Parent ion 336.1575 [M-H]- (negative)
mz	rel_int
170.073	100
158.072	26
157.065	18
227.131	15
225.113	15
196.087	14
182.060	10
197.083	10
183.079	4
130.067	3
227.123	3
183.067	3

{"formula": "C17H19N7O", "fragments": "227.131 C13H15N4-; 225.113 C13H13N4-; 197.083 C11H9N4-; 196.087 C12H10N3-; 170.073 C10H8N3-; 158.072 C9H8N3-", "smiles": "Cn1nncc1C(=O)N1CCCC(c2nc(-c3ccccc3)n[nH]2)C1", "name": "1-(1-methyl-1H-1,2,3-triazole-5-carbonyl)-3-(3-phenyl-1H-1,2,4-triazol-5-yl)piperidine", "instrument": "Bruker timsTOF Pro 2", "collision_energy": "60 eV", "ccs": "275.9"}
